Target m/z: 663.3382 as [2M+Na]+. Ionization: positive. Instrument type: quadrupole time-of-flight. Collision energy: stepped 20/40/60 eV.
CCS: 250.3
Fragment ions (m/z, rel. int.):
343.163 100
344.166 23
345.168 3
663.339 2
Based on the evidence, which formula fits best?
C17H24N2O4
